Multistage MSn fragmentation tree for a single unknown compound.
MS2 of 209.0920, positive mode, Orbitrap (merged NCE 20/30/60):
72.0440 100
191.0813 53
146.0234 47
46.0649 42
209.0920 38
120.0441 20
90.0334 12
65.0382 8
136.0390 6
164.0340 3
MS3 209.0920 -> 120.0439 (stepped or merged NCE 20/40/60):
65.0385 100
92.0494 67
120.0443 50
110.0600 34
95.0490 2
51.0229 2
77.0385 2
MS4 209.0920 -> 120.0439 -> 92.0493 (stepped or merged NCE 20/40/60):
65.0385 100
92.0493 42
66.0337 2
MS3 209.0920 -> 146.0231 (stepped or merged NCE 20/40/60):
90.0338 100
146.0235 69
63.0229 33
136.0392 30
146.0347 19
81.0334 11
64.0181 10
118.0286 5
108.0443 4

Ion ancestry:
C10H13N2O3+ -(C3H7NO2)-> C7H6NO+ -(CO)-> C6H6N+
C10H13N2O3+ -(C2H9NO)-> C8H4NO2+
ADDUCT	[M+H]+
FORMULA	C10H12N2O3
SMILES	CN(C)C(=O)Nc1cccc(C(=O)O)c1
